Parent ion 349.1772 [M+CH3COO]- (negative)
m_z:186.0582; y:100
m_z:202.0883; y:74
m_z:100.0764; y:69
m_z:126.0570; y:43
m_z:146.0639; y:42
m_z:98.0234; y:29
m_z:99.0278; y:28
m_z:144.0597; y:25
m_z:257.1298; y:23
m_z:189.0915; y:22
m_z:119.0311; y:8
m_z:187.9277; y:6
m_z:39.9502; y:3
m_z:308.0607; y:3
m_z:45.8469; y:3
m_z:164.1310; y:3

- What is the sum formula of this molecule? C16H22N2O3
- Main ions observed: 202.0883 C12H12NO2-; 186.0582 C11H8NO2-; 146.0639 C9H8NO-; 126.0570 C6H8NO2-; 100.0764 C5H10NO-
- Proposed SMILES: COc1ccc(C(=O)N2CCC(OCC3CC3)CC2)cn1
- Instrument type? Bruker timsTOF Pro 2
- CE: 40 eV
- CCS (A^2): 190.2
